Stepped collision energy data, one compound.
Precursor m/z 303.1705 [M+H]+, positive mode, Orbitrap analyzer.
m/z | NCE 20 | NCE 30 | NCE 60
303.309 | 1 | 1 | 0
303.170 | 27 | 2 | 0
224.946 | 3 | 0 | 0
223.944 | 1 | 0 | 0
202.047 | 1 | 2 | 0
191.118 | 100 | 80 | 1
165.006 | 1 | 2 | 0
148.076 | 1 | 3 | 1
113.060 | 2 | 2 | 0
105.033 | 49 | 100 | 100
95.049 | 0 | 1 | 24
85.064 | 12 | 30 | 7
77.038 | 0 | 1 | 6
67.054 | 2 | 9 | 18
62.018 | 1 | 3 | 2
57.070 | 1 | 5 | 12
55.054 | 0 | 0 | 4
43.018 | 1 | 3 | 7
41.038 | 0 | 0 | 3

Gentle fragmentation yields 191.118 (C11H15N2O+) as the main ion, while stronger fragmentation makes 105.033 (C7H5O+) the main ion.
FRAGMENTS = 191.118 C11H15N2O+, 105.033 C7H5O+, 95.049 C6H7O+, 85.064 C5H9O+, 67.054 C5H7+, 57.070 C4H9+
FORMULA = C17H22N2O3
SMILES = O=C(c1ccccc1)N1CCN(C(=O)C2CCOCC2)CC1
